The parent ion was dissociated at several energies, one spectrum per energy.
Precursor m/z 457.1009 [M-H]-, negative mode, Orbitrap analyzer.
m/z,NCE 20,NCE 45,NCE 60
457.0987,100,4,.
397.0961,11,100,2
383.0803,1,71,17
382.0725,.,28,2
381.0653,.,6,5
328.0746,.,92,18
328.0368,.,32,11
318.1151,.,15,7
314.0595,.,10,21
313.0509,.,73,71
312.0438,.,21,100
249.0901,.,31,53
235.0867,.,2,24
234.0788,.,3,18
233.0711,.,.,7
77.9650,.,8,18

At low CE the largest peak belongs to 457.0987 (C21H21N4O4S2-); by high CE, 312.0438 (C15H10N3O3S-) is largest.
FORMULA: C21H22N4O4S2
CLASS: Quinoline carboxamides
NAME: 4-{[8-METHOXY-2-(THIOMORPHOLINE-4-CARBONYL)QUINOLIN-4-YL]AMINO}BENZENE-1-SULFONAMIDE
SMILES: COc1cccc2c(Nc3ccc(S(N)(=O)=O)cc3)cc(C(=O)N3CCSCC3)nc12
